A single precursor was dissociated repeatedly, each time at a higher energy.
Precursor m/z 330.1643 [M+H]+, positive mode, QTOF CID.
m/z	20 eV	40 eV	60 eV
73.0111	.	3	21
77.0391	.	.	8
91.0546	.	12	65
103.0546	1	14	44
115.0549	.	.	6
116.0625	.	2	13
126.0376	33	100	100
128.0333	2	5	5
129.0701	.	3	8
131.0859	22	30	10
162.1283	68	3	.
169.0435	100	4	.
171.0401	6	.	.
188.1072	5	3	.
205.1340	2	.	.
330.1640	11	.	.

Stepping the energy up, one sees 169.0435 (C7H9N2OS+) lose its lead to 126.0376 (C6H8NS+).
FRAGMENTS	169.0435 C7H9N2OS+, 162.1283 C11H16N+, 131.0859 C10H11+, 126.0376 C6H8NS+, 116.0625 C9H8+, 103.0546 C8H7+, 91.0546 C7H7+
FORMULA	C18H23N3OS
SMILES	c1cccc(C2(CN(C)C(=O)NC(C)c3nc(C)cs3)CC2)c1
